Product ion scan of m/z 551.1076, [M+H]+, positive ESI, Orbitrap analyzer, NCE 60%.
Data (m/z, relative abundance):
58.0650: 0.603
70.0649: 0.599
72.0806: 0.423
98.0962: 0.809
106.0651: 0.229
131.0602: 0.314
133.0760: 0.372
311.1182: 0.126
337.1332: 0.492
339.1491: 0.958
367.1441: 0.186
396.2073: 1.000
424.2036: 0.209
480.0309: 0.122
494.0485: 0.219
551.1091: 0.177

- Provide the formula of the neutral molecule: C25H23IN6O
- Any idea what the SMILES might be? CN1CCN(c2ccc3nc(-c4ccc5nc(-c6ccc(O)c(I)c6)[nH]c5c4)[nH]c3c2)CC1
